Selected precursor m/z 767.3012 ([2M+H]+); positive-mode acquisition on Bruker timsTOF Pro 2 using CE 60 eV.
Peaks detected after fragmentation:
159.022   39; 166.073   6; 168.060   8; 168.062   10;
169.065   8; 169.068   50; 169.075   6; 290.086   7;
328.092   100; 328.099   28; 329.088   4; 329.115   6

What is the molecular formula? C18H23F2N3O2S. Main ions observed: 328.092 C14H16F2N3O2S+; 159.022 C5H7N2O2S+. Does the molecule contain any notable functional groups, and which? aniline nitrogen, sulfonamide, benzene ring, pyrazole, aryl fluoride. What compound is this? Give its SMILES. Cc1nn(C(C)(C)C)c(C)c1S(=O)(=O)N1CCCc2ccc(F)c(F)c21.
